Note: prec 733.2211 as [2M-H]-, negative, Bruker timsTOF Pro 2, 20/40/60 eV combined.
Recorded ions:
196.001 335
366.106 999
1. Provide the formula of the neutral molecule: C15H21N5O2S2
2. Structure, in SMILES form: Cc1ccsc1-c1nsc(NC(=O)NCCN2CCCOCC2)n1
